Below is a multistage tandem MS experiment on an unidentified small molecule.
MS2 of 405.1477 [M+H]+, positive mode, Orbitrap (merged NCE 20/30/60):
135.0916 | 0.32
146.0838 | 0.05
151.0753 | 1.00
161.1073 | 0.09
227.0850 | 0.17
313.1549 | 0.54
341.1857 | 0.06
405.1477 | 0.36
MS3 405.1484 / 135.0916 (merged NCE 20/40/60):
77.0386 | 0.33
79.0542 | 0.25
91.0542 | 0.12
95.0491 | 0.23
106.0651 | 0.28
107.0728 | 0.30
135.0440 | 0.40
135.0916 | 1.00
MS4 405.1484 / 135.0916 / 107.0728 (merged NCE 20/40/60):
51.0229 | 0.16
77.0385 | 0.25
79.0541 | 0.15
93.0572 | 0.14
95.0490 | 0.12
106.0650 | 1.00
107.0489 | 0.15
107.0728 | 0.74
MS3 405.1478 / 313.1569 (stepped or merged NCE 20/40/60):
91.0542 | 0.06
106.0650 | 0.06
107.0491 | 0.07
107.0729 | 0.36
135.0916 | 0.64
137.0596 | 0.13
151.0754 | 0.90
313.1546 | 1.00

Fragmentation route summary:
C20H25N2O5S+, minus C12H14O5S gives C8H11N2+, minus CH2N gives C7H9N+
{"formula": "C20H24N2O5S", "smiles": "COc1ccc(CC(=O)Nc2cc(N3CCCS3(=O)=O)ccc2C)cc1OC"}
